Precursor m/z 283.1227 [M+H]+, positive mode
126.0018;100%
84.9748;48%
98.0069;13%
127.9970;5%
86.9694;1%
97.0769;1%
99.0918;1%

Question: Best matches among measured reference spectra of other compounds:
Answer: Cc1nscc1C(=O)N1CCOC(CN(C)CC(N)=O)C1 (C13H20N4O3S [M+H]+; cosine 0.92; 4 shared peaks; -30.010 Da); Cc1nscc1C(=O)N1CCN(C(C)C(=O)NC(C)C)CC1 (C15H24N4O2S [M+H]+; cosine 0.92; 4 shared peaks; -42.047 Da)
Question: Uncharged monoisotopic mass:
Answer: 282.1150
Question: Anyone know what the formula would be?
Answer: C12H18N4O2S
Question: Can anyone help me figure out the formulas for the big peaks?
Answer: 126.0018 C5H4NOS+, 98.0069 C4H4NS+
Question: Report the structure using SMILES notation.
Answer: CNC(=O)CN1CCN(C(=O)c2csnc2C)CC1
Question: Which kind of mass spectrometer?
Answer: Bruker timsTOF Pro 2
Question: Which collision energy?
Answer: 60 eV
Question: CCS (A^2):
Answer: 169.6
